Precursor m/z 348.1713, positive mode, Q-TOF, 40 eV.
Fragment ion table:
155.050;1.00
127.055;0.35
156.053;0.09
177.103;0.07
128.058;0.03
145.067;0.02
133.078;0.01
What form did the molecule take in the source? [M+H]+
Formula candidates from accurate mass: C14H26F4NO2P (+0.8 ppm), C9H24F2N7O3P (-1.7 ppm), C21H21N3O2 (+1.9 ppm), C14H26N3O5P (+8.7 ppm); 52 CHNOPSFCl formulas within 10 ppm
Write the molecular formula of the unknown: C21H21N3O2
Elemental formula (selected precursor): C21H22N3O2+
Functional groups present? amide; benzene ring; pyridine; morpholine
What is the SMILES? c1ccc2cc(C(=O)NCc3cccc(N4CCOCC4)n3)ccc2c1
